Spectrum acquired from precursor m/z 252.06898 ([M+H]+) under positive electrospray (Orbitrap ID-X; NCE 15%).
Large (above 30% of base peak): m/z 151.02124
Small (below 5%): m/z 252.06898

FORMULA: C12H13NO3S
FRAGMENTS: 151.02124 C8H7OS+
SMILES: C1CC1(NC(=O)c1cc2c(s1)CCC2)C(=O)O
